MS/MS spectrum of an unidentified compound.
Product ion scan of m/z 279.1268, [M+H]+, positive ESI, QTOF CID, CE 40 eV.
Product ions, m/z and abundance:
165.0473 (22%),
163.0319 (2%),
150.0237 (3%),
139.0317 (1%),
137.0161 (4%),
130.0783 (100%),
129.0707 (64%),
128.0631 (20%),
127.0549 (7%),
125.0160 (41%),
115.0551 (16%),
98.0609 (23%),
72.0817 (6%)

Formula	C15H19ClN2O
Smiles	O=C(NC1CC(c2ccccc2Cl)C1)N1CCCC1
